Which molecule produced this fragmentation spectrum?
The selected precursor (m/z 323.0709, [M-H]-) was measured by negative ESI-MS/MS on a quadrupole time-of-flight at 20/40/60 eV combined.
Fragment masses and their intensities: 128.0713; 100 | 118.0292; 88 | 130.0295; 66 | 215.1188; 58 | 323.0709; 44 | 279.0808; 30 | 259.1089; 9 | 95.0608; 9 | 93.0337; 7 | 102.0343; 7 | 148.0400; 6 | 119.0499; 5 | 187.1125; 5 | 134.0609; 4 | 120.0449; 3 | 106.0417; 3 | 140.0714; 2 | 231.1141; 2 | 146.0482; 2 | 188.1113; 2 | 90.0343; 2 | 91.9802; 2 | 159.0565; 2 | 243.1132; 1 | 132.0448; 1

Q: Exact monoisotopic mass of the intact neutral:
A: 324.0780
Q: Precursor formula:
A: C14H15N2O5S-
Q: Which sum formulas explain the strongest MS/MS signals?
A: 130.0295 C8H4NO-; 128.0713 C6H10NO2-; 118.0292 C7H4NO-
Q: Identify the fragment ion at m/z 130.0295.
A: C8H4NO-
Q: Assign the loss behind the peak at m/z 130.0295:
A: C6H11NO4S
Q: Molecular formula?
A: C14H16N2O5S
Q: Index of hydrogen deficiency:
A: 8
Q: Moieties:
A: carboxylic acid; sulfonamide; benzene ring; pyrrolidine
Q: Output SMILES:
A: CC1CN(S(=O)(=O)Cc2noc3ccccc23)CC1C(=O)O
